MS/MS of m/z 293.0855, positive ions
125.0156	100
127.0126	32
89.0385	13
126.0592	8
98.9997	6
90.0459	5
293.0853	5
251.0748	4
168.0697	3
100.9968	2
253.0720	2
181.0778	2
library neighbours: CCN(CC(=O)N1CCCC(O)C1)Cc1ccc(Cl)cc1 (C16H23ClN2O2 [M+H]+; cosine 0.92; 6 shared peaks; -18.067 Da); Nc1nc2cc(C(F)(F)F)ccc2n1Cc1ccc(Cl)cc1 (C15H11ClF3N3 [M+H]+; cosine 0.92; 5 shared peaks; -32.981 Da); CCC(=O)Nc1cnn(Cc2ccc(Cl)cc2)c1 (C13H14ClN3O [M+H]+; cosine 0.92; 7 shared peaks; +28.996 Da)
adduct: [M+H]+
candidate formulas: C15H14ClFN2O (+1.2 ppm), C11H15F2N2O3P (-2.1 ppm), C11H20Cl2F2O2 (-9.0 ppm); 46 CHNOPSFCl formulas within 10 ppm
formula: C15H14ClFN2O
fragments: 126.0592 C6H7FN2+; 125.0156 C7H6Cl+; 89.0385 C7H5+
smiles: CC(=O)Nc1cc(NCc2ccccc2Cl)ccc1F
instrument: Bruker timsTOF Pro 2
collision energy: 20/40/60 eV combined
ccs: 164.4
